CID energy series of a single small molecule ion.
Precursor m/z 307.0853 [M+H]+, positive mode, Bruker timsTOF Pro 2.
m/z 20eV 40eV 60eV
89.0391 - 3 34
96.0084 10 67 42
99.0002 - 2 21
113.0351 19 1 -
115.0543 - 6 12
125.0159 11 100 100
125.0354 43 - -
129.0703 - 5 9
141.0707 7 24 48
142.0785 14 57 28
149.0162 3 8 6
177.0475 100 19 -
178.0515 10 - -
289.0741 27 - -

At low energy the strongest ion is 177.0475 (C11H10Cl+), but at high energy 125.0159 (C7H6Cl+) outgrows it.
Main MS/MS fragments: 289.0741 C15H14ClN2O2+; 177.0475 C11H10Cl+; 142.0785 C11H10+; 141.0707 C11H9+; 125.0354 C5H5N2O2+; 125.0159 C7H6Cl+; 115.0543 C9H7+; 113.0351 C4H5N2O2+. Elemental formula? C15H15ClN2O3. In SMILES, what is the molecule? O=C(c1ccon1)N1CCC(O)(Cc2cccc(Cl)c2)C1.
